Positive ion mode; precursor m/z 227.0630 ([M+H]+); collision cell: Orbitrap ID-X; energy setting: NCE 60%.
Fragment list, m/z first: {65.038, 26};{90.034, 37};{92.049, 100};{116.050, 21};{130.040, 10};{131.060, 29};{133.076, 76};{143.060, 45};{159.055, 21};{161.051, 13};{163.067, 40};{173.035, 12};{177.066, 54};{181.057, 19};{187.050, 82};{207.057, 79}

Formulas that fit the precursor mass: C5H14N4O2S2 (-0.4 ppm), C11H12FO2P (-0.8 ppm), C10H8F2N2O2 (+1.5 ppm), C15H11Cl (+3.5 ppm); 7 CHNOPSFCl formulas within 5 ppm
Elemental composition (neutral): C10H8F2N2O2
Precursor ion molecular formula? C10H9F2N2O2+
Which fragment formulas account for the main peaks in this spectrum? 207.057 C10H8FN2O2+, 187.050 C10H7N2O2+, 177.066 C9H9N2O2+, 163.067 C9H8FN2+, 159.055 C9H7N2O+, 143.060 C9H7N2+, 133.076 C8H9N2+, 131.060 C8H7N2+
IHD? 7
Give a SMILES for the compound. Cn1c(C(F)F)nc2cc(C(=O)O)ccc21
